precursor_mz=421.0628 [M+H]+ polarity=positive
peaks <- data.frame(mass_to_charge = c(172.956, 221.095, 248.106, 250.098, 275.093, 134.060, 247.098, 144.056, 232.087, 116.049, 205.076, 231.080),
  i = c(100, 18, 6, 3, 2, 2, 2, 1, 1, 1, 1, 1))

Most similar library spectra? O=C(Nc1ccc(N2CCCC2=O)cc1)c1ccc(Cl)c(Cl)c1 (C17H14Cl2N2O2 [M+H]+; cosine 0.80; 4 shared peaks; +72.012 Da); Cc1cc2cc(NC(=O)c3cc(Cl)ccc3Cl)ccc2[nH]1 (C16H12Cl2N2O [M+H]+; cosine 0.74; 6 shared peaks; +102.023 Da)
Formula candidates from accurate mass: C14H20ClF3N2O3S2 (-0.2 ppm), C19H15Cl2FN4O2 (-0.2 ppm), C22H14Cl2N4O (+2.5 ppm), C14H15Cl2F5N4O (+2.9 ppm); 155 CHNOPSFCl formulas within 5 ppm
So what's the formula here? C22H14Cl2N4O
Going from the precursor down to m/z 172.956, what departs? C15H12N4
Calculate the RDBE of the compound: 17
Identify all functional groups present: amide; benzene ring; indole; pyrazole; aryl chloride
So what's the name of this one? MD2-TLR4-IN-1
SMILES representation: c12cc[nH]c1ccc(-c1n[nH]c3ccc(NC(=O)c4c(Cl)cccc4Cl)cc13)c2
Instrument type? Orbitrap ID-X
Energy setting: NCE 60%
